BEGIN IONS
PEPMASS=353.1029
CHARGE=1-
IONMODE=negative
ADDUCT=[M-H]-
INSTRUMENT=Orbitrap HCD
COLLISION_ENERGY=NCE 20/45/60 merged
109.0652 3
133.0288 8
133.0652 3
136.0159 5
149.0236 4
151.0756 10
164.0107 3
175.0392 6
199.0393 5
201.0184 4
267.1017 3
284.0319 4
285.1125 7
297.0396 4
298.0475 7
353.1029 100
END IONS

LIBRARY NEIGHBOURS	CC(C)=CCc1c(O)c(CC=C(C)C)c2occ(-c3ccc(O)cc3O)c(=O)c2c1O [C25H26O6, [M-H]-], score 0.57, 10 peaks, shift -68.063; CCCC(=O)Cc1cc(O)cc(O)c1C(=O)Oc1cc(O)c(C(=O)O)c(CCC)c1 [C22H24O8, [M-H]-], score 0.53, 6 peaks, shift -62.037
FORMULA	C20H18O6
CLASS	Phenylpropanoids and polyketides / Isoflavonoids
NP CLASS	Shikimates and Phenylpropanoids > Isoflavonoids
GROUPS	phenol, benzene ring, prenyl
SMILES	CC(C)=CCc1c(O)cc(O)c2c(=O)c(-c3ccc(O)cc3O)coc12
NAME	2,3-Dehydrokievitone
